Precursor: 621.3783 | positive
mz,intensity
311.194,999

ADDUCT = [2M+H]+
FORMULA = C17H24F2N2O
INSTRUMENT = Bruker timsTOF Pro 2
COLLISION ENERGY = 20 eV
CCS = 244.8
